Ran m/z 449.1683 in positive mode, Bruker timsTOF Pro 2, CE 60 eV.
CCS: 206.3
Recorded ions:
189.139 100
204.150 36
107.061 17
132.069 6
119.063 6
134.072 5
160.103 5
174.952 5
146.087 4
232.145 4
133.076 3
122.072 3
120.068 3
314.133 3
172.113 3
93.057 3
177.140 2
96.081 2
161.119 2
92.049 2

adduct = [M+H]+
formula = C21H28N4O3S2
groups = amide, aniline nitrogen, sulfonamide, pyridine, pyrrolidine, thiophene
smiles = C1CCN(S(=O)(=O)c2ccsc2C(=O)NCc2ccc(N3CCCCCC3)nc2)C1
